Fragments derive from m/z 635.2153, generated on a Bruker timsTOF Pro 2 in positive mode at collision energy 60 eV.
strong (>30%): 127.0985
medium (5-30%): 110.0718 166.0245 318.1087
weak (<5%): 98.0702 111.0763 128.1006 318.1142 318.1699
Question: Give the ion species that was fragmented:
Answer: [2M+H]+
Question: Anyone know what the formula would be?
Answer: C15H16ClN5O
Question: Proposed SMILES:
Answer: Cc1nnc(CNC(=O)Cc2c[nH]c3cc(Cl)ccc23)n1C
